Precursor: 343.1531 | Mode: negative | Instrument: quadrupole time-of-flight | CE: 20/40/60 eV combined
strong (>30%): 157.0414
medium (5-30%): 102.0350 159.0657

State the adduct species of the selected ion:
[M-H]-
Assigned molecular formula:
C16H20N6O3
Product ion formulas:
159.0657 C8H7N4-; 102.0350 C7H4N-
Total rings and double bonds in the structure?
10
SMILES:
COCCN1CCN(C(=O)Cc2ccc(-n3cnnn3)cc2)CC1=O
